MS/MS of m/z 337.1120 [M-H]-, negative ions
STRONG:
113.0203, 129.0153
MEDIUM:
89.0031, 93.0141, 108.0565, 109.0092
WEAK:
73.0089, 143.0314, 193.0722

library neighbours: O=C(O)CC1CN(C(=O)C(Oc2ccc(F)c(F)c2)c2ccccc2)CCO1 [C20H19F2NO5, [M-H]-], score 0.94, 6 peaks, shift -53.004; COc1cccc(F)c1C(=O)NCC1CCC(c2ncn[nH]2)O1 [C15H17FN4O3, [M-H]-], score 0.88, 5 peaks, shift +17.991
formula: C15H16F2N4O3
smiles: COc1c(F)ccc(F)c1C(=O)NCC1CCC(c2ncn[nH]2)O1
instrument: Bruker timsTOF Pro 2
collision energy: 40 eV
ccs: 170.0
